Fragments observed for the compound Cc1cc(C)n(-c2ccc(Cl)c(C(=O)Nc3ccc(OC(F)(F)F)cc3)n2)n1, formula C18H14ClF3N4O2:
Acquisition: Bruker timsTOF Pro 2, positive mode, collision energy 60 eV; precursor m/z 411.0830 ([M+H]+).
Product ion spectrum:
ms2 = [
    (171.0796,100),
    (170.0717,21,"C10H8N3+"),
    (156.0565,5),
    (144.0677,2),
    (143.0599,4)
]
